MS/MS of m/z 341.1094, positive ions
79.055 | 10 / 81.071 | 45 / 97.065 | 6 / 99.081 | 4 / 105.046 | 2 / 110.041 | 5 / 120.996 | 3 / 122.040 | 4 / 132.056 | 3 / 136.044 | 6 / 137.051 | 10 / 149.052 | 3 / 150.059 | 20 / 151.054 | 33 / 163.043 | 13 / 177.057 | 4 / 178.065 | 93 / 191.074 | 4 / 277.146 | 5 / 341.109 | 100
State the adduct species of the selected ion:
[M+H]+
Elemental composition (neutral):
C14H17FN4O3S
Precursor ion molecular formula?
C14H18FN4O3S+
Structure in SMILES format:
S(=O)(=O)(CC1CCCCO1)Nc1ccc(F)c(-c2nc[nH]n2)c1
Instrument:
Bruker timsTOF Pro 2
Which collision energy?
20/40/60 eV combined
